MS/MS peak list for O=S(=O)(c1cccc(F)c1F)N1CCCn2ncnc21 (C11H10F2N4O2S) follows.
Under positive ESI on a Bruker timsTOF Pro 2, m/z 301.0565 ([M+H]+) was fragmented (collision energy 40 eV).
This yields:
70.040 0.03 [C2H4N3+], 82.040 0.05 [C3H4N3+], 84.056 0.05 [C3H6N3+], 96.056 0.07 [C4H6N3+], 97.064 0.19,
109.052 0.16, 123.067 1.00, 124.075 0.68
Ion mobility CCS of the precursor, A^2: 154.2
